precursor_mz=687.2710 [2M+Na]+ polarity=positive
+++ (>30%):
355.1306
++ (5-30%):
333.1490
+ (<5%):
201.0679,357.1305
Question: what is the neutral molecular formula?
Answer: C14H24N2O5S
Question: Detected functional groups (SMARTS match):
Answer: carboxylic acid; amide; sulfonamide
Question: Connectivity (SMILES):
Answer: CS(=O)(=O)N1CCCN(C(=O)C2CCCC(C(=O)O)C2)CC1
Question: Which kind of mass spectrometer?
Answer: Bruker timsTOF Pro 2
Question: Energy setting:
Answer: 40 eV
Question: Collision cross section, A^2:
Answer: 242.1
